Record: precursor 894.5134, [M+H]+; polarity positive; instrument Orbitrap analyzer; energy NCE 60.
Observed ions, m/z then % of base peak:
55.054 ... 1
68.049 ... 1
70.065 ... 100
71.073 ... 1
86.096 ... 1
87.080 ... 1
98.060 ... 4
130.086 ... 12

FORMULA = C50H67N7O8
NAME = Ombitasvir
SMILES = COC(=O)NC(C(=O)N1CCCC1C(=O)Nc1ccc(C2CCC(c3ccc(NC(=O)C4CCCN4C(=O)C(NC(=O)OC)C(C)C)cc3)N2c2ccc(C(C)(C)C)cc2)cc1)C(C)C
